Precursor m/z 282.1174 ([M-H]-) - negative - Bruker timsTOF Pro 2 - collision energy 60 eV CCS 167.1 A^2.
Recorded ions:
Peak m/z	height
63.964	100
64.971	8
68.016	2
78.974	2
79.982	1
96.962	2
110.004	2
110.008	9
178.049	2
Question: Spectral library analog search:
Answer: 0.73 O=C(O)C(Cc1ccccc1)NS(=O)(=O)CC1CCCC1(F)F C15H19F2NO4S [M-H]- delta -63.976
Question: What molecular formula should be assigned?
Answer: C14H21NO3S
Question: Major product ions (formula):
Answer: 64.971 HO2S-; 63.964 O2S-
Question: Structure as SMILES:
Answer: COC1CCC(NS(=O)(=O)Cc2ccccc2C)C1
